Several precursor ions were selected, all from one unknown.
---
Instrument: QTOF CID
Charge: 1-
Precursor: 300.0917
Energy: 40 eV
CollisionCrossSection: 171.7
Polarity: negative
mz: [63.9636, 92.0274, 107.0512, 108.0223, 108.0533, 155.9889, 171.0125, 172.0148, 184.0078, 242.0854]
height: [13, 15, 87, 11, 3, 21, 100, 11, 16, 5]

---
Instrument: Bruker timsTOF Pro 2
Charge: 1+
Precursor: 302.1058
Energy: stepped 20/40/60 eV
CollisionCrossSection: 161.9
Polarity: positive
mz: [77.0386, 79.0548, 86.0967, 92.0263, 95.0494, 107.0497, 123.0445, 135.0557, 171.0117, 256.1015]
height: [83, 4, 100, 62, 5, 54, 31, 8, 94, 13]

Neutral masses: 301.0990 from 300.0917 as [M-H]-, 301.0985 from 302.1058 as [M+H]+.
{"formula": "C13H19NO5S", "fragments": "from the [M-H]- precursor, 184.0078 C7H6NO3S-; 171.0125 C7H7O3S-; 155.9889 C6H4O3S-; 107.0512 C7H7O-; 92.0274 C6H4O-", "smiles": "COc1ccc(S(=O)(=O)N(CC(=O)O)CC(C)C)cc1"}
